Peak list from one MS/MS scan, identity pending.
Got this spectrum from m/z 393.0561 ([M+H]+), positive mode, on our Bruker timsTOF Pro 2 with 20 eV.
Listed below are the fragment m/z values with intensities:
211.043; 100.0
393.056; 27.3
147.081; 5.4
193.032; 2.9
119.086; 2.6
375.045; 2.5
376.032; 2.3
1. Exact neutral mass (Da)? 392.0476
2. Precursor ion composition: C15H16F3N2O3S2+
3. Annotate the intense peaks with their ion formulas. 211.043 C10H11O3S+; 147.081 C10H11O+
4. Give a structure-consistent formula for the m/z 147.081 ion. C10H11O+
5. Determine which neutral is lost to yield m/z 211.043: C5H5F3N2S
6. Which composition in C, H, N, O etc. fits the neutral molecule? C15H15F3N2O3S2
7. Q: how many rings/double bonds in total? 8
8. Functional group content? sulfonamide, benzene ring, thiazole, trifluoromethyl
9. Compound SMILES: CC1(C)Cc2cccc(S(=O)(=O)NCc3nc(C(F)(F)F)cs3)c2O1
